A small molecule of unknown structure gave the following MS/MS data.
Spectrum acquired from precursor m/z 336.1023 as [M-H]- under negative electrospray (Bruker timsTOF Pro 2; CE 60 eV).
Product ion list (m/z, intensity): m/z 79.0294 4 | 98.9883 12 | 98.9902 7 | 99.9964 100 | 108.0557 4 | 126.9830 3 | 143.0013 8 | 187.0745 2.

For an [M-H]- ion, the uncharged species has mass 336.1023 + 1.0073 = 337.1096 Da.
Elemental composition C15H17ClFN5O (-2.9 ppm, RDBE 9), picked from 69 formulas within 10 ppm.
Main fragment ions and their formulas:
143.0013 C5H4ClN2O-, loss of C10H12FN3
108.0557 C5H6N3-, loss of C10H10ClFN2O
99.9964 C4H3ClN-, loss of C11H13FN4O
98.9883 C4H2ClN-, loss of C11H14FN4O
79.0294 C4H3N2-, loss of C11H13ClFN3O
It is 4-chloro-N-{[(2S,4S)-4-fluoro-1-[(pyrimidin-5-yl)methyl]pyrrolidin-2-yl]methyl}-1H-pyrrole-2-carboxamide, C15H17ClFN5O; SMILES string O=C(NCC1CC(F)CN1Cc1cncnc1)c1cc(Cl)c[nH]1.
